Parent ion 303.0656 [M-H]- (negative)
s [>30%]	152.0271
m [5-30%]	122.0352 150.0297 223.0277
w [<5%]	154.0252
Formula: C14H13ClN4O2
Groups: amide; benzene ring; pyrazole; aryl chloride
Smiles: c1cc(Cl)c2c(c1)N(C(=O)C(=O)NCc1cc[nH]n1)CC2
Name: 2-(4-chloro-2,3-dihydro-1H-indol-1-yl)-2-oxo-N-[(1H-pyrazol-3-yl)methyl]acetamide
Instrument: Bruker timsTOF Pro 2
Collision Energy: stepped 20/40/60 eV
Ccs: 168.6
